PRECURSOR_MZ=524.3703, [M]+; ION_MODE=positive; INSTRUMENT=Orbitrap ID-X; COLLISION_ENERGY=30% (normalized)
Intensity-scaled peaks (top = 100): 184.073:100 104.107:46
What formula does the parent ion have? C26H55NO7P+
Label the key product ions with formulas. 184.073 C5H15NO4P+, 104.107 C5H14NO+
Fragment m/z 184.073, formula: C5H15NO4P+
m/z 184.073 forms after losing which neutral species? C21H40O3
Identify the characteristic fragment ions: 184.073 = phosphocholine head group, 104.107 = choline
Based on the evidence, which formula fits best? C26H55NO7P+
Class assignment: Lipids and lipid-like molecules / Glycerophospholipids
Which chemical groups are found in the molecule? ester, alcohol, quaternary ammonium, phosphate, long alkyl chain
Canonical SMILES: CCCCCCCCCCCCCCCCCC(=O)OCC(O)COP(=O)(O)OCC[N+](C)(C)C
Identify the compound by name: (7r)-4,7-Dihydroxy-N,N,N-Trimethyl-10-Oxo-3,5,9-Trioxa-4-Phosphaheptacosan-1-Aminium 4-Oxide
